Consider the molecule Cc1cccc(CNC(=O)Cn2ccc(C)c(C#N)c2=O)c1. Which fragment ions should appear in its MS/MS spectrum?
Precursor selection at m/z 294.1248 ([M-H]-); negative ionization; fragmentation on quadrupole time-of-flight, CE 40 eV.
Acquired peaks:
66.0000 2
89.0144 9
104.0384 8
105.0223 4
118.0296 5
132.0331 100
145.0406 29
147.0562 3
Ion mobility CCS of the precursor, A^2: 167.8
